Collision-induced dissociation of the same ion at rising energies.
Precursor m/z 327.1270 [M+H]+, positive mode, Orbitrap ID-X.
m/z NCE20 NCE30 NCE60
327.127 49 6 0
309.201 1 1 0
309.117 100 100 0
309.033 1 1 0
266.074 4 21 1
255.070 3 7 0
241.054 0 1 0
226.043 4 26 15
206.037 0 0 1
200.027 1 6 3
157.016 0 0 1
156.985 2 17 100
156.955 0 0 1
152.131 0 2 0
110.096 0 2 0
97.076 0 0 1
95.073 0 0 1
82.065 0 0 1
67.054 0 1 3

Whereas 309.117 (C16H19ClFN2O+) is the most intense fragment under gentle conditions, 156.985 (C7H3ClFO+) prevails under harsh ones.
1. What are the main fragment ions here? 309.117 C16H19ClFN2O+, 266.074 C14H14ClFNO+, 226.043 C11H10ClFNO+, 156.985 C7H3ClFO+
2. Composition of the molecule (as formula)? C16H20ClFN2O2
3. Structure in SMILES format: O=C(c1c(F)cccc1Cl)N1CCN(CC(O)C2CC2)CC1
